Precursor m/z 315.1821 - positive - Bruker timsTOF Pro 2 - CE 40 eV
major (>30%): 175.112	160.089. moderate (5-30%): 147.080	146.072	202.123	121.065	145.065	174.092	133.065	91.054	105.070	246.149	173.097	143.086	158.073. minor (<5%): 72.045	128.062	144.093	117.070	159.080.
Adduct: [M+H]+
Formula: C17H22N4O2
Groups: amide; methoxy; benzene ring
Smiles: COc1ccc2c(c1)CC(C)N(C(=O)CCn1ccnn1)C2C
